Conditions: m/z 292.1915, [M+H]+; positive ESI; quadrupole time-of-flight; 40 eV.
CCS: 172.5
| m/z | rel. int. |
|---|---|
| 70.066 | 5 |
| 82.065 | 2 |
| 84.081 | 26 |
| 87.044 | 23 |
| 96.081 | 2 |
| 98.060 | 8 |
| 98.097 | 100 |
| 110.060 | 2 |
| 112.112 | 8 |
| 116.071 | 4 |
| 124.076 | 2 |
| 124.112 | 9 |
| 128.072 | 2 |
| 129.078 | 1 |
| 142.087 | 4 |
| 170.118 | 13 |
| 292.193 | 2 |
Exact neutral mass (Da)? 291.1834
Report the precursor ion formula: C17H26NO3+
Annotate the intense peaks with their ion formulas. 170.118 C9H16NO2+, 124.112 C8H14N+, 112.112 C7H14N+, 98.097 C6H12N+, 98.060 C5H8NO+, 87.044 C4H7O2+, 84.081 C5H10N+, 70.066 C4H8N+
The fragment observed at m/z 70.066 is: C4H8N+
Name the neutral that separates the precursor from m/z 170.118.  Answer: C8H10O
Any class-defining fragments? 84.081 = tetrahydropyridinium (piperidine type)
Molecular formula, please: C17H25NO3
Number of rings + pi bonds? 6
Groups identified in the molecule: carboxylic acid; tertiary amine; benzene ring; piperidine
Proposed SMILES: OC(=O)CCCN1CCC(Oc2c(C)cccc2C)CC1
